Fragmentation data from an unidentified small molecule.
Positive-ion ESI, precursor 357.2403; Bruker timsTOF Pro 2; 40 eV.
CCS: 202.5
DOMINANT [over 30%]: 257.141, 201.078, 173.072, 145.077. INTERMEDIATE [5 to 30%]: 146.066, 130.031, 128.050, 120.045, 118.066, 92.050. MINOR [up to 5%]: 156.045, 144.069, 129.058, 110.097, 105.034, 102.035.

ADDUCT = [M+H]+
FORMULA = C19H28N6O
SMILES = CN1CCN(C(=O)c2ccc(NCc3cn(C(C)(C)C)nn3)cc2)CC1
